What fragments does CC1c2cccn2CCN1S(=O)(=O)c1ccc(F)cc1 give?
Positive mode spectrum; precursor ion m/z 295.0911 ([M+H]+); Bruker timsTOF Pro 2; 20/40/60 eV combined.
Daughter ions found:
75.023 68
77.039 33
78.034 34
80.049 87
93.057 59
94.065 599
95.029 450
106.065 125
107.071 142
108.080 30
120.081 40
121.076 387
135.092 340
158.991 102
202.034 35
295.092 999
